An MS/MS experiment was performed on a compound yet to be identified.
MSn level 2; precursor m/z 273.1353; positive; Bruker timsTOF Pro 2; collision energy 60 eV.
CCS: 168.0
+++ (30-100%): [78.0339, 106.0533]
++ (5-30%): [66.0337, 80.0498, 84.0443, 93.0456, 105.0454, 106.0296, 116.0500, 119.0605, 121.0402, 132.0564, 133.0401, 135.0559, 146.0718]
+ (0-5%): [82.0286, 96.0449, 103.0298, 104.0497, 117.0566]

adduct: [M+H]+
neutral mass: 272.1273
fragments: 133.0401 C7H5N2O+, 132.0564 C7H6N3+, 121.0402 C6H5N2O+, 106.0533 C6H6N2+, 106.0296 C6H4NO+, 105.0454 C6H5N2+, 80.0498 C5H6N+, 78.0339 C5H4N+
formula: C14H16N4O2
rdbe: 9
smiles: C=CCNC(=O)c1ccc(NCc2cc(C)on2)nc1
